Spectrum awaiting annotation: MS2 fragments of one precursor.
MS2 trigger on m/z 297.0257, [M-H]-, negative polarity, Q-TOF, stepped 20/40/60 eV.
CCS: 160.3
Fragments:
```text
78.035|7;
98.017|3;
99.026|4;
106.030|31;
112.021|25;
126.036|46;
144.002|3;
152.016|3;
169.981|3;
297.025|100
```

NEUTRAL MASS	298.0321
PRECURSOR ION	C13H8ClF2N2O2-
FRAGMENTS	126.036 C6H5FNO-; 112.021 C5H3FNO-; 106.030 C6H4NO-
FORMULA	C13H9ClF2N2O2
RDBE	9
GROUPS	amide, benzene ring, pyridine, aryl fluoride, aryl chloride
SMILES	O=C(Cn1cc(F)ccc1=O)Nc1ccc(F)cc1Cl
NAME	N-(2-chloro-4-fluorophenyl)-2-(5-fluoro-2-oxo-1,2-dihydropyridin-1-yl)acetamide
